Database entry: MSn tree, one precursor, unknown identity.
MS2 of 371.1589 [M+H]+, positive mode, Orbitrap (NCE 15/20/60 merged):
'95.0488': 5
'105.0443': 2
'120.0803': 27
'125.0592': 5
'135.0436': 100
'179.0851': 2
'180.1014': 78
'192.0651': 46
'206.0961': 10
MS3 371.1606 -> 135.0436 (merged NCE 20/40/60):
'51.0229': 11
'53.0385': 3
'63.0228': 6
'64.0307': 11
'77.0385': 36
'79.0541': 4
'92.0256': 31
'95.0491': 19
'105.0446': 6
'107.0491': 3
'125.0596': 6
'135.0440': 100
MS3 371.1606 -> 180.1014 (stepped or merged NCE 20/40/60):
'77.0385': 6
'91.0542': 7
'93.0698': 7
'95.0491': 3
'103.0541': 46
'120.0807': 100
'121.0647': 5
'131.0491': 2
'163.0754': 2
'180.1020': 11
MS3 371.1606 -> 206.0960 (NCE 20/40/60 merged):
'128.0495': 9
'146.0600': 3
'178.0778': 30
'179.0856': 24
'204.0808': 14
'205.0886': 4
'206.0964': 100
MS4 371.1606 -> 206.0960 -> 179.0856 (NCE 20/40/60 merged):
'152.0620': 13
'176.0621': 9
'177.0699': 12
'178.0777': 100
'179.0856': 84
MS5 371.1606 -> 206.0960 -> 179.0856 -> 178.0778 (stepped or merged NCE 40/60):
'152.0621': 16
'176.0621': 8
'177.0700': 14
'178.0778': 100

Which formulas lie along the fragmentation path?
C20H23N2O5+ -(C12H16N2O3)-> C8H7O2+
C20H23N2O5+ -(C10H9NO3)-> C10H14NO2+
Formula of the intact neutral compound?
C20H22N2O5
What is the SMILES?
COC(=O)C(Cc1ccccc1)NC(=O)CNC(=O)c1ccc(OC)cc1
